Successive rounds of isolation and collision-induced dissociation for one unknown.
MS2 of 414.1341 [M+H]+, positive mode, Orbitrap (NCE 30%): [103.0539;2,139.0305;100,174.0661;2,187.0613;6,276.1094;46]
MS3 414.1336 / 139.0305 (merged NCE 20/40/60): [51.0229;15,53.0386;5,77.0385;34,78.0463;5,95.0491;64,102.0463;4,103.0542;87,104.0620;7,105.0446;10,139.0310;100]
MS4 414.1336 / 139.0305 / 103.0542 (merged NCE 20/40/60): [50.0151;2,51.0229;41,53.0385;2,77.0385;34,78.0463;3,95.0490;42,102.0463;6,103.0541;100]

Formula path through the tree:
C20H21ClN5O3+, minus C12H13N5O3 gives C8H8Cl+, minus ClH gives C8H7+
Q: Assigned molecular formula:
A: C20H20ClN5O3
Q: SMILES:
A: CC(c1ccccc1Cl)N1CCN(c2cc3nc[nH]c(=O)c3cc2[N+](=O)[O-])CC1
